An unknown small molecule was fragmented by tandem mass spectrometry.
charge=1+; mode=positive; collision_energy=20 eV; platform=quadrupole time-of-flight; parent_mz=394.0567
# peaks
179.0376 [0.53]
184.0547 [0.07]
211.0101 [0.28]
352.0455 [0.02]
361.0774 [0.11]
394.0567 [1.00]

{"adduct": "[M+H]+", "formula": "C16H16ClN5OS2", "smiles": "CC(=O)N(c1nnc(SCc2nc3cc(Cl)ccc3n2C)s1)C1CC1"}
